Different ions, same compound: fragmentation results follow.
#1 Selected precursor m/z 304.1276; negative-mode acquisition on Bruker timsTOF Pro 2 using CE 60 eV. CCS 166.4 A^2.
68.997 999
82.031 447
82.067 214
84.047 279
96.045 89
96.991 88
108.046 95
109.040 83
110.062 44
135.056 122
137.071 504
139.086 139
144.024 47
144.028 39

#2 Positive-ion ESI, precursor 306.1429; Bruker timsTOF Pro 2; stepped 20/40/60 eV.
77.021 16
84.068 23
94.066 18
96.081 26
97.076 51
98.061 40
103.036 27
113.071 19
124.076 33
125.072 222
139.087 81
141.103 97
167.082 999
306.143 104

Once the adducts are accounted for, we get 305.1349 from 304.1276 as [M-H]-; 305.1356 from 306.1429 as [M+H]+.
Formula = C13H18F3N3O2
Fragments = from the [M+H]+ precursor, 167.082 C8H11N2O2+, 141.103 C7H13N2O+, 139.087 C7H11N2O+, 98.061 C5H8NO+, 97.076 C5H9N2+
Smiles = O=C(NC(C1CC1)C(F)(F)F)N1CCN2C(=O)CCC2C1
